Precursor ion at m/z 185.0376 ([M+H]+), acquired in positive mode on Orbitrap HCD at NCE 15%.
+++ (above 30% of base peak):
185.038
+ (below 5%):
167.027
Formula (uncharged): C7H8N2O2S. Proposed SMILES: O=C(O)c1csc(NC2CC2)n1.
